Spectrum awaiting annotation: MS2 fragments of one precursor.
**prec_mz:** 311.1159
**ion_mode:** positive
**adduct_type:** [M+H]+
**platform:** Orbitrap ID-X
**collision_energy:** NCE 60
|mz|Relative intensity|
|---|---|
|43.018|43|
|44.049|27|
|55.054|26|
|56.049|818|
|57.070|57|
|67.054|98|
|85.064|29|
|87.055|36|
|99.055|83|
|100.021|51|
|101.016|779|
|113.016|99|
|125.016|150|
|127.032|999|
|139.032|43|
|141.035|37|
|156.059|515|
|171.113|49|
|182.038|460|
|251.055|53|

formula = C13H18N4O3S
name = N-(oxan-4-yl)-3-oxo-4-(1,3-thiazol-2-yl)piperazine-1-carboxamide
smiles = O=C(NC1CCOCC1)N1CCN(c2nccs2)C(=O)C1
